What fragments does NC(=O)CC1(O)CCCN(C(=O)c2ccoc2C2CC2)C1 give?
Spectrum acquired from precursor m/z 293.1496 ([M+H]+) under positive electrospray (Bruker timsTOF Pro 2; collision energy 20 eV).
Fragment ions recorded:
68.050 (8, C4H6N+), 82.065 (8, C5H8N+), 96.081 (8, C6H10N+), 107.050 (15, C7H7O+), 135.045 (100, C8H7O2+), 141.103 (50, C7H13N2O+), 150.103 (16), 167.083 (5, C8H11N2O2+), 185.093 (4, C8H13N2O3+), 258.113 (12, C15H16NO3+), 275.140 (15, C15H19N2O3+), 293.150 (27, C15H21N2O4+)
Collision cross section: 165.0
